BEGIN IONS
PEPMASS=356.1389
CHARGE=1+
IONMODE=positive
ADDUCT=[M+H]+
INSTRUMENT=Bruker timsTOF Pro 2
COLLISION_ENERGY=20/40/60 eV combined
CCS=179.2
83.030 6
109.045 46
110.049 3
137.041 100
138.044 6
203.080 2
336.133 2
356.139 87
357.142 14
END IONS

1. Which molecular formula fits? C17H17F4N3O
2. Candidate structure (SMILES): N1(C(=O)c2ccc(C)c(F)c2)CCCC(c2ncc(C(F)(F)F)[nH]2)C1
